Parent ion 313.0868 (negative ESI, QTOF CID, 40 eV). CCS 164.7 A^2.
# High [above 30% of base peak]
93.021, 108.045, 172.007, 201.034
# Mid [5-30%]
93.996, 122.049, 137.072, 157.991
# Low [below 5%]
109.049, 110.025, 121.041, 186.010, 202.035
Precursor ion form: [M-H]-
Which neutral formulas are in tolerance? C12H16FN4O3P (-1.0 ppm), C13H18N2O5S (+1.4 ppm), C16H17F3OS (-3.6 ppm), C9H14N8O3S (+9.9 ppm); 63 CHNOPSFCl formulas within 10 ppm
Formula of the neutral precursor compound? C13H18N2O5S
Fragmentation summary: 201.034 C7H9N2O3S-; 172.007 C6H6NO3S-; 108.045 C6H6NO-
Annotation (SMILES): COc1cncc(S(=O)(=O)N(C)C2(C(=O)O)CCCC2)c1
Putative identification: 1-(N-methyl-5-methoxypyridine-3-sulfonamido)cyclopentane-1-carboxylic acid
